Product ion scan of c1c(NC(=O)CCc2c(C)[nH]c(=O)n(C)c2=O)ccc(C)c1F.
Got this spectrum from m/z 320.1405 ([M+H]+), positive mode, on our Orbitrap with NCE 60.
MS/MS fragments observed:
> 42.0338 | 3 <C2H4N+>
> 55.0177 | 11 <C3H3O+>
> 69.0332 | 4
> 96.0441 | 84
> 110.0598 | 13
> 136.0868 | 3
> 153.0656 | 100 <C7H9N2O2+>
> 158.0961 | 2
> 160.0753 | 2 <C10H10NO+>
> 167.0814 | 19 <C8H11N2O2+>
> 171.0679 | 3
> 173.0597 | 3
> 175.0754 | 3
> 186.0913 | 28
> 201.1023 | 5
